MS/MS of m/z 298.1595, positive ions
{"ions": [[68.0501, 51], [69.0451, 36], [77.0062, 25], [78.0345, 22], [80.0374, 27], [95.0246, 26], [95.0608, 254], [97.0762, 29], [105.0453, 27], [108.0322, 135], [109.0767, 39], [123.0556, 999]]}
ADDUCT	[M+H]+
CANDIDATE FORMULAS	C11H22ClF2N5 (-3.2 ppm), C14H23N3O2S (+3.8 ppm), C12H25FNO4P (+5.7 ppm), C19H23NS (-9.7 ppm); 23 CHNOPSFCl formulas within 10 ppm
FORMULA	C14H23N3O2S
PRECURSOR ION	C14H24N3O2S+
SMILES	CCc1c(C(=O)N2CC[S+]([O-])CC2)cnn1CC(C)C
NAME	4-[5-ethyl-1-(2-methylpropyl)-1H-pyrazole-4-carbonyl]-1lambda4-thiomorpholin-1-one
INSTRUMENT	Bruker timsTOF Pro 2
COLLISION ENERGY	60 eV
CCS	171.1
